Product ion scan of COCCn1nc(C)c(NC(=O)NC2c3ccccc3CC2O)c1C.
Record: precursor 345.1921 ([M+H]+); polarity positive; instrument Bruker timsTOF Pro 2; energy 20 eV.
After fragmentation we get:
133.0656 | 18 = C9H9O+,
150.0916 | 3 = C9H12NO+,
164.0824 | 2 = C8H10N3O+,
196.1089 | 100 = C9H14N3O2+,
213.1352 | 75 = C9H17N4O2+,
345.1927 | 65 = C18H25N4O3+
Ion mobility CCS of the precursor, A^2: 188.4
